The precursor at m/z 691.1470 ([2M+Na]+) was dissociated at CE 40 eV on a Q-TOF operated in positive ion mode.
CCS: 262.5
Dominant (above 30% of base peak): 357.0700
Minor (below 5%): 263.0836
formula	C16H15FN2O3S
